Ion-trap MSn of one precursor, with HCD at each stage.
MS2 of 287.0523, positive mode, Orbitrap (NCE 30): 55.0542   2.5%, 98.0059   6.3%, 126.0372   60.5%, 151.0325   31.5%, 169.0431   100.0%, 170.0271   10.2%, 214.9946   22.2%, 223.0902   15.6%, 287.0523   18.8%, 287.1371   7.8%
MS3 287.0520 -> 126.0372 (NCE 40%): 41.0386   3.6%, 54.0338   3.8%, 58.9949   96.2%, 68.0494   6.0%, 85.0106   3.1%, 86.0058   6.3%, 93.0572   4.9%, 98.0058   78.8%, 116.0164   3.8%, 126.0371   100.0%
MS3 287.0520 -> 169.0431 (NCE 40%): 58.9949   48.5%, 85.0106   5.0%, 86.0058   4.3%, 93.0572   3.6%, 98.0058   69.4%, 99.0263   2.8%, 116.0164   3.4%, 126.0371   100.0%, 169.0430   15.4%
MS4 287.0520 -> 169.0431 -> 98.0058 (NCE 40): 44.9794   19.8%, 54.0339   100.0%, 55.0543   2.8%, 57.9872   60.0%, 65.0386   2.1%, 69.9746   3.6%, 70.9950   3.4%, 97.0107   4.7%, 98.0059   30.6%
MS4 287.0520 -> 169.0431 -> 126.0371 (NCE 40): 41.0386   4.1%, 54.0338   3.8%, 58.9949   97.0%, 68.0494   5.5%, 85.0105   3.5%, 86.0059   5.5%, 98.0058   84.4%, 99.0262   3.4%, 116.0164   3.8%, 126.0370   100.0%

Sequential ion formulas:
C11H15N2O3S2+ -(C5H7NO3S)-> C6H8NS+
C11H15N2O3S2+ -(C4H6O2S)-> C7H9N2OS+ -(C3H5NO)-> C4H4NS+
C11H15N2O3S2+ -(C4H6O2S)-> C7H9N2OS+ -(CHNO)-> C6H8NS+
Precursor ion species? [M+H]+
Neutral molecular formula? C11H14N2O3S2
Deduced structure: O=S(=O)(NC(=O)c1cnc(C2CC2)s1)C1CCC1
